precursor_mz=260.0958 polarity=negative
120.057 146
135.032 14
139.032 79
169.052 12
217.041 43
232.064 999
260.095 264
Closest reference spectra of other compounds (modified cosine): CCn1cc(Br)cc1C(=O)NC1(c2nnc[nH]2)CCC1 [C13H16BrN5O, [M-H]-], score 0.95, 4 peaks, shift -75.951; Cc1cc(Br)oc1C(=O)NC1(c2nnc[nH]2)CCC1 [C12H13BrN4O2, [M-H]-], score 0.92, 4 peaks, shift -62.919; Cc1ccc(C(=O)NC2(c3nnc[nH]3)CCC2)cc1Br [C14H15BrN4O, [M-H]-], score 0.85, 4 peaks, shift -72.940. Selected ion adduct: [M-H]-. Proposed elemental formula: C12H12FN5O. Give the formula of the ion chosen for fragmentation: C12H11FN5O-. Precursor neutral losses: C2H4 (ethylene) to 232.064. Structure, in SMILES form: c1nnc(C2(NC(=O)c3cncc(F)c3)CCC2)[nH]1. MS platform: Bruker timsTOF Pro 2. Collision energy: 20 eV. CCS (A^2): 156.1.
